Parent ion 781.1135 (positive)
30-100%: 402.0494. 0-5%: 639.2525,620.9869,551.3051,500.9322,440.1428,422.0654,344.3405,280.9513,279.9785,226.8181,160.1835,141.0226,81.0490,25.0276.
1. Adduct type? [2M+Na]+
2. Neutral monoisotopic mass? 379.0602
3. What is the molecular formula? C17H12F3N3O2S
4. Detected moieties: amide, methoxy, benzene ring, trifluoromethyl
5. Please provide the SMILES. n1c(-c2ccc(OC)cc2)nsc1NC(=O)c1ccccc1C(F)(F)F
6. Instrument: Bruker timsTOF Pro 2
7. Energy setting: 40 eV
